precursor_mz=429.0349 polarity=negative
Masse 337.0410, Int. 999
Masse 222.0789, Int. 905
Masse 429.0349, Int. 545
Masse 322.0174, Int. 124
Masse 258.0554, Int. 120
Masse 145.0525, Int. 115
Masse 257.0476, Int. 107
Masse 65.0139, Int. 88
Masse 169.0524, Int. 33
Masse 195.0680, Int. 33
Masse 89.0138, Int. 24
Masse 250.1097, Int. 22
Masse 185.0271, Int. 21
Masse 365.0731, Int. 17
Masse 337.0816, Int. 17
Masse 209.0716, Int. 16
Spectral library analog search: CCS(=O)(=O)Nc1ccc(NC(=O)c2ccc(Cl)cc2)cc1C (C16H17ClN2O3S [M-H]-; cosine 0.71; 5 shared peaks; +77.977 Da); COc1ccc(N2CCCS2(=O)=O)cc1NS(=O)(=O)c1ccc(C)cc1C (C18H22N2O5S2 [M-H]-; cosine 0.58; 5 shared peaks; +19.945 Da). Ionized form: [M-H]-. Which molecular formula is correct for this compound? C17H19ClN2O5S2. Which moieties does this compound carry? methoxy, aniline nitrogen, sulfonamide, benzene ring, aryl chloride. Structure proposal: COc1ccc(S(=O)(=O)Nc2ccc(Cl)c(N3CCCS3(=O)=O)c2)cc1C. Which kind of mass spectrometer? Orbitrap ID-X. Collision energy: NCE 20/45/60 merged.
